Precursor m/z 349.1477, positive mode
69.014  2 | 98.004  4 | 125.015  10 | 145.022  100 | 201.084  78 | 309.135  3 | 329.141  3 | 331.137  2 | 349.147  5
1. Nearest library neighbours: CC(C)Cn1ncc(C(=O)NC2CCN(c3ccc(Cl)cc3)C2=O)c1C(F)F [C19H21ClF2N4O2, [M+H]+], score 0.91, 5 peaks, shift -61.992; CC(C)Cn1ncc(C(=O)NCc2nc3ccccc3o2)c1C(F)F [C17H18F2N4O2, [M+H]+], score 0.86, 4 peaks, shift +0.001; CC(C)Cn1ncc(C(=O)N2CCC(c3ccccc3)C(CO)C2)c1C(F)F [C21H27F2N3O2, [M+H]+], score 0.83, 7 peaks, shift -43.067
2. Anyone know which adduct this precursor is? [M+H]+
3. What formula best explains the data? C17H18F2N4O2
4. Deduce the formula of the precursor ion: C17H19F2N4O2+
5. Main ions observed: 201.084 C9H11F2N2O+; 145.022 C5H3F2N2O+; 125.015 C5H2FN2O+
6. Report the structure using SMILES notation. CC(C)Cn1ncc(C(=O)Nc2cccc3c2C(=O)NC3)c1C(F)F
7. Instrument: Bruker timsTOF Pro 2
8. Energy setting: stepped 20/40/60 eV
9. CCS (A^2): 177.5
